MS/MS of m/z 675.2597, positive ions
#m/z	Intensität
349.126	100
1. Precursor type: [2M+Na]+
2. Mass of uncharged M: 326.1354
3. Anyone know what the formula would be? C15H17F3N4O
4. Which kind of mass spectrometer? Bruker timsTOF Pro 2
5. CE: 40 eV
6. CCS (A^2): 252.6
